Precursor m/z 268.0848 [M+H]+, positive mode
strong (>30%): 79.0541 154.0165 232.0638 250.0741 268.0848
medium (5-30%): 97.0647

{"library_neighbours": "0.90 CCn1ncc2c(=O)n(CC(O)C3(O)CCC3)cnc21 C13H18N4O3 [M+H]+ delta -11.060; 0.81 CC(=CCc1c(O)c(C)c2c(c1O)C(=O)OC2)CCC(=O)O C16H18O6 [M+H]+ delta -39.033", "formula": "C12H14ClN3O2", "name": "(1S,2S,4R)-4-(4-Chloro-7H-pyrrolo[2,3-d]pyrimidin-7-yl)-2-(hydroxymethyl)cyclopentan-1-ol", "smiles": "OCC1CC(n2ccc3c(Cl)ncnc32)CC1O", "instrument": "Orbitrap ID-X", "collision_energy": "NCE 20%"}
